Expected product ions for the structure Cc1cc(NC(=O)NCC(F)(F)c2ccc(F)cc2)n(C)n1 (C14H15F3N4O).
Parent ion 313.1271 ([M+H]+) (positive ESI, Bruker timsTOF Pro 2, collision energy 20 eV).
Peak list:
over 30%: m/z 138.067,293.122,313.128
5 to 30%: m/z 112.088
up to 5%: m/z 273.116
Ion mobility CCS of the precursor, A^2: 174.3
